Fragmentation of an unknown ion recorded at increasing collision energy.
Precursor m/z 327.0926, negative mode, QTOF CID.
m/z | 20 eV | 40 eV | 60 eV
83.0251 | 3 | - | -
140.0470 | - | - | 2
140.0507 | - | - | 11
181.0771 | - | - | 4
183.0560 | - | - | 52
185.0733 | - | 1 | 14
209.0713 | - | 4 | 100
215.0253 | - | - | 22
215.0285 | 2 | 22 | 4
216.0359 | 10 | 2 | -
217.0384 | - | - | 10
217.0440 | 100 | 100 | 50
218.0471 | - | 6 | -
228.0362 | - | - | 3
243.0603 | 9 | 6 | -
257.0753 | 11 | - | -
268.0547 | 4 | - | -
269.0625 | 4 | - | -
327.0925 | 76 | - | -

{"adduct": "[M-H]-", "formula": "C16H16N4O2S", "smiles": "Cc1nnc(C(C)Sc2nc(=O)c(C)c(-c3ccccc3)[nH]2)o1", "name": "5-methyl-2-{[1-(5-methyl-1,3,4-oxadiazol-2-yl)ethyl]sulfanyl}-6-phenyl-1,4-dihydropyrimidin-4-one"}
